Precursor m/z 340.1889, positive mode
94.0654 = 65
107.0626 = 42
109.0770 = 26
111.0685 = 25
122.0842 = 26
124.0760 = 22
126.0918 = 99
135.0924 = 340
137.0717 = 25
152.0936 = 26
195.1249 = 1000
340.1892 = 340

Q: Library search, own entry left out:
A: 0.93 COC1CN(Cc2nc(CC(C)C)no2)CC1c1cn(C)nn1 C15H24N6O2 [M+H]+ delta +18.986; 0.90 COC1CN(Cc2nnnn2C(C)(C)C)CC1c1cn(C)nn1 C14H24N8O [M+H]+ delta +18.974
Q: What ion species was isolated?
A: [M+H]+
Q: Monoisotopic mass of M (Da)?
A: 339.1808
Q: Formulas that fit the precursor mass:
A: C16H25F4NO2 (-1.5 ppm), C17H21N7O (+2.6 ppm), C22H23F2N (+5.2 ppm); 33 CHNOPSFCl formulas within 10 ppm
Q: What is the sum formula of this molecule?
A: C17H21N7O
Q: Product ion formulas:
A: 195.1249 C9H15N4O+; 107.0626 C6H7N2+; 94.0654 C6H8N+
Q: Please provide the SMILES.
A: COC1CN(Cc2ncnn2-c2ccccc2)CC1c1cn(C)nn1
Q: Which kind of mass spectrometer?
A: Bruker timsTOF Pro 2
Q: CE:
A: stepped 20/40/60 eV
Q: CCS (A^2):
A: 181.2
